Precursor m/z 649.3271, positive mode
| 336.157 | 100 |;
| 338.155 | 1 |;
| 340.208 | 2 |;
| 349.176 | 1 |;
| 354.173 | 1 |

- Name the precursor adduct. [2M+Na]+
- State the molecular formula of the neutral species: C19H23NO3
- Any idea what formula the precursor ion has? C38H46N2NaO6+
- What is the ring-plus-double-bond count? 9
- Which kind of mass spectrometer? Bruker timsTOF Pro 2
- Which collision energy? 40 eV
- Collision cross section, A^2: 261.8
